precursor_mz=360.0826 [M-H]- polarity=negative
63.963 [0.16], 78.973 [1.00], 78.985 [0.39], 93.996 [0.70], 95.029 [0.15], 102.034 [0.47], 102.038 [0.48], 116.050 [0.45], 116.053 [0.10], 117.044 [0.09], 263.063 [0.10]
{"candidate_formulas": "C17H16FN3O3S (+0.7 ppm), C12H25ClNO5PS (+5.3 ppm), C9H15ClF3N7O3 (+6.0 ppm); 109 CHNOPSFCl formulas within 10 ppm", "formula": "C17H16FN3O3S", "smiles": "CS(=O)(=O)N(CC(=O)NCc1ccc(F)cc1)c1ccc(C#N)cc1", "name": "2-[N-(4-cyanophenyl)methanesulfonamido]-N-[(4-fluorophenyl)methyl]acetamide", "instrument": "Bruker timsTOF Pro 2", "collision_energy": "60 eV", "ccs": "186.8"}
